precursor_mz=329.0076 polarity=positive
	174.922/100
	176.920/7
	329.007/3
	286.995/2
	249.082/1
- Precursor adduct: [M+H]+
- Monoisotopic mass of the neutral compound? 327.9993
- MolecularFormula: C11H13BrN4OS
- Please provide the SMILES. CC(=O)N(C)Cc1cn(Cc2ccc(Br)s2)nn1
- Which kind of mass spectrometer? Bruker timsTOF Pro 2
- Which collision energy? 20 eV
